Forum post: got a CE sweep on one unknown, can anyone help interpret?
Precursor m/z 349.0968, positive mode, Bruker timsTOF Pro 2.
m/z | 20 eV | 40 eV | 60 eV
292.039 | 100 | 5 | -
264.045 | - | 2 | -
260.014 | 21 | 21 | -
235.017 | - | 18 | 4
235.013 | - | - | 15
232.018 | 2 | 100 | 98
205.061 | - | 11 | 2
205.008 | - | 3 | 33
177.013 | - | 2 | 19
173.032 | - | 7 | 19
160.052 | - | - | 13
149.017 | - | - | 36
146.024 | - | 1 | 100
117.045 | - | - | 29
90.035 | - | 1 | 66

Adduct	[M+H]+
Fragments	292.039 C12H10N3O4S+; 260.014 C11H6N3O3S+; 235.017 C10H7N2O3S+; 232.018 C10H6N3O2S+; 205.008 C9H5N2O2S+; 177.013 C8H5N2OS+
Formula	C15H16N4O4S
Smiles	C=CCNC(=O)CSc1nc2nc(C)cc(C(=O)OC)c2c(=O)[nH]1
